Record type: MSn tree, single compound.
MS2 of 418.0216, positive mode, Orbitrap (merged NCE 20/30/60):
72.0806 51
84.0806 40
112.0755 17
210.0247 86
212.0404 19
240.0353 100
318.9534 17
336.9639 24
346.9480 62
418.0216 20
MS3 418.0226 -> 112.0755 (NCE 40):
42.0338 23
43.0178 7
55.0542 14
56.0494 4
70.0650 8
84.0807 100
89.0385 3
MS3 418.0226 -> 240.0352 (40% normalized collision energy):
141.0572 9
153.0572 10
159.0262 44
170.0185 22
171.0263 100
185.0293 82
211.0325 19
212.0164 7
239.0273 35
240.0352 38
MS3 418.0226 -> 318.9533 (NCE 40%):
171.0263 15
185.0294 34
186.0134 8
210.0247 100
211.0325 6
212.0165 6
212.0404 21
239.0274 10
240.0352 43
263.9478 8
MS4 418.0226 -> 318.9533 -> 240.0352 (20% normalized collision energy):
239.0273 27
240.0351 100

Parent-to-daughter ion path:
C18H17BrN3O2S+ -(C12H7BrN2OS)-> C6H10NO+
C18H17BrN3O2S+ -(C5H9NO)-> C13H8BrN2OS+ -(Br)-> C13H8N2OS+
Which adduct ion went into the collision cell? [M+H]+
Molecular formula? C18H16BrN3O2S
What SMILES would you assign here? O=C(Cn1cnc2scc(-c3ccc(Br)cc3)c2c1=O)N1CCCC1
